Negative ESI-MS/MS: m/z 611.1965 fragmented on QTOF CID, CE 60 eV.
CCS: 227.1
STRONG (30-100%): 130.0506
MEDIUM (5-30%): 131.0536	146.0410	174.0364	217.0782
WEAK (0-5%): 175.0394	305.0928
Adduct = [2M-H]-
Formula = C15H15FN2O4
Smiles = c1c(F)ccc2c(CC(=O)N3CCOC(C(=O)O)C3)c[nH]c12
